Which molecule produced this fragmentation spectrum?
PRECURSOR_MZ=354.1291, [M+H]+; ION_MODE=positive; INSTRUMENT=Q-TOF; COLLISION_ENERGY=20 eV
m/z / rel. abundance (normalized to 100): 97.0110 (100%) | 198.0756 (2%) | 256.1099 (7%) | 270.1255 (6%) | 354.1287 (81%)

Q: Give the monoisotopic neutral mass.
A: 353.1209
Q: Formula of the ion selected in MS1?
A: C16H21FN3O3S+
Q: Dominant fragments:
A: 270.1255 C12H17FN3O3+, 256.1099 C11H15FN3O3+, 97.0110 C5H5S+
Q: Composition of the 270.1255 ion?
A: C12H17FN3O3+
Q: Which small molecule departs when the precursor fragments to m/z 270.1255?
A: C4H4S
Q: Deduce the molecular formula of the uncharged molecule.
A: C16H20FN3O3S
Q: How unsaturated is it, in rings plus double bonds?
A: 8
Q: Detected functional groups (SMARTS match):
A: amide; methoxy; tertiary amine; pyrrolidine; thiophene
Q: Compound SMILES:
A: c1csc(CN2CC(F)CC2CN(C)C(=O)c2cc(OC)no2)c1
